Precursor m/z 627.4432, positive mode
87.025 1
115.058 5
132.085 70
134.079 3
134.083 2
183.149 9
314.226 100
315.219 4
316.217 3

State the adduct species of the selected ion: [2M+H]+. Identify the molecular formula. C16H31N3OS. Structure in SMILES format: CC1CCSCCN1C(=O)NC1CCC(CN(C)C)CC1. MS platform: Bruker timsTOF Pro 2. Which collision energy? 20/40/60 eV combined. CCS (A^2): 260.6.
